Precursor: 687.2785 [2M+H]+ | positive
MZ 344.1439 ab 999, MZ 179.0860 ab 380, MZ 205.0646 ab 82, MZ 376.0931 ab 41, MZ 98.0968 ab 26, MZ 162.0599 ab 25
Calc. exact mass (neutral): 343.1366. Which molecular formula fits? C15H22FN3O3S. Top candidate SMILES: NS(=O)(=O)CC1CCN(C(=O)NCCc2ccccc2F)CC1. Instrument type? Bruker timsTOF Pro 2. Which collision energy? stepped 20/40/60 eV. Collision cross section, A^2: 243.3.
